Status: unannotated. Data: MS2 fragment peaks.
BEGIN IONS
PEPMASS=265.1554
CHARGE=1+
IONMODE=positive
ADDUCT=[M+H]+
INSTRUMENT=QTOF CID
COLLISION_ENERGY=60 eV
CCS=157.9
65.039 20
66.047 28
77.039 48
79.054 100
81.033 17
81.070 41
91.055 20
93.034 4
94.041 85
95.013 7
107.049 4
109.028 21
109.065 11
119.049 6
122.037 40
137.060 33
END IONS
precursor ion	C14H21N2O3+
formula	C14H20N2O3
rdbe	6
smiles	CC(=O)NC1CCN(C(=O)c2ccoc2C(C)C)C1
